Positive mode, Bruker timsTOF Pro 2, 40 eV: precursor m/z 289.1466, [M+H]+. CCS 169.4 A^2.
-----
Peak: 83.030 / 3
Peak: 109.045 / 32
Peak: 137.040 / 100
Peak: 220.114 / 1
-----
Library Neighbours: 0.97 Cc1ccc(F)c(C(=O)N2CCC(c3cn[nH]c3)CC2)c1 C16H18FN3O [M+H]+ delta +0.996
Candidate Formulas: C15H17FN4O (+2.4 ppm), C11H22F2O6 (+3.0 ppm), C9H19F3N4O3 (-5.6 ppm), C18H16N4 (+6.3 ppm), C12H21FN4OS (-9.3 ppm); 23 CHNOPSFCl formulas within 10 ppm
Formula: C15H17FN4O
Precursor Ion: C15H18FN4O+
Diagnostic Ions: 109.045 = fluorobenzyl
Smiles: Cc1ccc(C(=O)N2CCC(n3cncn3)CC2)cc1F
Name: 1-(3-fluoro-4-methylbenzoyl)-4-(1H-1,2,4-triazol-1-yl)piperidine
